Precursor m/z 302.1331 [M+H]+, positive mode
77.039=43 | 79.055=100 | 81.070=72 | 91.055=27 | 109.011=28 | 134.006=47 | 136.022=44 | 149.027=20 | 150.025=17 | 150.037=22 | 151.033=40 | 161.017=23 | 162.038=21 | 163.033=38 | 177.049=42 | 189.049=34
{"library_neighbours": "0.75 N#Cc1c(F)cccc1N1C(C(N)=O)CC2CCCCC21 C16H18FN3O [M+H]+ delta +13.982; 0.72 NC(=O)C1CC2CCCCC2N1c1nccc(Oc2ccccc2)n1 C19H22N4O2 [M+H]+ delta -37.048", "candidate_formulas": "C16H19N3OS (+3.1 ppm), C8H23N5O3S2 (+5.3 ppm), C11H19F4N3S (+7.4 ppm); 31 CHNOPSFCl formulas within 10 ppm", "formula": "C16H19N3OS", "precursor_ion": "C16H20N3OS+", "fragments": "177.049 C9H9N2S+, 163.033 C8H7N2S+, 151.033 C7H7N2S+, 136.022 C7H6NS+, 134.006 C7H4NS+, 81.070 C6H9+, 79.055 C6H7+, 77.039 C6H5+", "smiles": "NC(=O)C1CC2CCCCC2N1c1nc2ccccc2s1", "instrument": "Bruker timsTOF Pro 2", "collision_energy": "60 eV"}
